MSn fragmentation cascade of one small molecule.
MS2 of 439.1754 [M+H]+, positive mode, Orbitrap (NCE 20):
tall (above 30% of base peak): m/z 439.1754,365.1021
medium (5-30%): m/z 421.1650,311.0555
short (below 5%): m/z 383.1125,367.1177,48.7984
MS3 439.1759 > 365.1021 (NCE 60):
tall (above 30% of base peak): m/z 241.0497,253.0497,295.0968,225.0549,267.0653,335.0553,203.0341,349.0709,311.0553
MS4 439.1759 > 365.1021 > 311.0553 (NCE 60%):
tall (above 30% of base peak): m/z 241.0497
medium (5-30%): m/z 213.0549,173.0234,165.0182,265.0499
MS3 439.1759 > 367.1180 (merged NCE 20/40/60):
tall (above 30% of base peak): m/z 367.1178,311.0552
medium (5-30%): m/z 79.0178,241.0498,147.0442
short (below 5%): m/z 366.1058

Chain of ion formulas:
C25H27O7+ -(C4H10O)-> C21H17O6+ -(C4H6)-> C17H11O6+
C25H27O7+ -(C4H8O)-> C21H19O6+
State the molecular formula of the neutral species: C25H26O7. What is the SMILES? c1(O)cc(O)ccc1-c1oc2c(CC(O)C(=C)C)c(O)cc(O)c2c(=O)c1CC=C(C)C.
